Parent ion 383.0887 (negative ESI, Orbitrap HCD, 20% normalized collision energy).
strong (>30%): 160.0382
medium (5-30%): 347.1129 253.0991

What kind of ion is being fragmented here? [M+Cl]-. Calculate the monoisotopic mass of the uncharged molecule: 348.1198. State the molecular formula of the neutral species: C17H15F3N4O. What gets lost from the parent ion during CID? ClH (hydrogen chloride) to 347.1129. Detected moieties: urea, benzene ring, imidazole, trifluoromethyl. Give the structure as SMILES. Cc1nc2cc(NC(=O)Nc3cccc(C(F)(F)F)c3)ccc2n1C.
